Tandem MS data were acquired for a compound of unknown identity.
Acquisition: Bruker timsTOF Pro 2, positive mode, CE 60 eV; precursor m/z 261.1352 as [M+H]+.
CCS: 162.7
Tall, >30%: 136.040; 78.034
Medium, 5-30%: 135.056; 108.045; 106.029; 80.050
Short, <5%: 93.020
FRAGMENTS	136.040 C7H6NO2+, 135.056 C7H7N2O+, 108.045 C6H6NO+, 106.029 C6H4NO+, 80.050 C5H6N+, 78.034 C5H4N+
FORMULA	C13H16N4O2
GROUPS	amide, methoxy, pyridine, imidazole
SMILES	COc1ncccc1C(=O)NCCCn1ccnc1
NAME	N-[3-(1H-imidazol-1-yl)propyl]-2-methoxypyridine-3-carboxamide
